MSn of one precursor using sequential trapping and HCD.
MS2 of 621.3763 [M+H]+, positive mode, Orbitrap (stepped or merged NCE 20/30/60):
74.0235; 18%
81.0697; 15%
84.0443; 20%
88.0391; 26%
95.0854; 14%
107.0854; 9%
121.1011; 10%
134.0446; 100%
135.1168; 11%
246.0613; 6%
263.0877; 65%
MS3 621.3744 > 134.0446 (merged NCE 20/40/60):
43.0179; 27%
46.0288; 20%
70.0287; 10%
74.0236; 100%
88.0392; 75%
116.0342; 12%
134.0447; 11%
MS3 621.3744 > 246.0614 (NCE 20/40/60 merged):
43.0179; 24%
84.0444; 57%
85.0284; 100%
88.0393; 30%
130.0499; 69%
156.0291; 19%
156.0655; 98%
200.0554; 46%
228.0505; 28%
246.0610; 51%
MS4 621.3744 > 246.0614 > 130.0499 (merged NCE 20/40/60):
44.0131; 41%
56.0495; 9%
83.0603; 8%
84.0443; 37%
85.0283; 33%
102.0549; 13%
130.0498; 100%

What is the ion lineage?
C33H53N2O9+ -(C29H45NO5)-> C4H8NO4+
C33H53N2O9+ -(C24H41NO2)-> C9H12NO7+ -(C4H4O4)-> C5H8NO3+
- Neutral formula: C33H52N2O9
- Predicted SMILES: CC(CCC(=O)O)C1CCC2C3CCC4CC(OC(=O)C(CC(=O)O)NC(=O)CCC(N)C(=O)O)CCC4(C)C3CCC12C
- What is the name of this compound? GSTO-IN-2
